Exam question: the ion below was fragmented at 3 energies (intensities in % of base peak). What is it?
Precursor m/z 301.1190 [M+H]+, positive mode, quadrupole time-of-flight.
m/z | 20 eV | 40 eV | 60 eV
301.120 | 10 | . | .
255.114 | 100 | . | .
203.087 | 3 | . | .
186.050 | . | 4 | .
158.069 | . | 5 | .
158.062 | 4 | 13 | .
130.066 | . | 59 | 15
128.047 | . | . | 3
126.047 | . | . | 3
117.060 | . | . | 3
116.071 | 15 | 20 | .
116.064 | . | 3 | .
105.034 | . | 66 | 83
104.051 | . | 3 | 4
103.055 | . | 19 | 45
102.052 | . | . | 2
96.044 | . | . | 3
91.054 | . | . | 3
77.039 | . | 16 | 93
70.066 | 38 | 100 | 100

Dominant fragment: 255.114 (C15H15N2O2+) at low energy, 70.066 (C4H8N+) at high energy.
Composition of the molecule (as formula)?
C16H16N2O4
What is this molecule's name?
1-[2-(5-phenyl-1,2-oxazol-3-yl)acetyl]pyrrolidine-2-carboxylic acid
Deduced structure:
O=C(O)C1CCCN1C(=O)Cc1cc(-c2ccccc2)on1
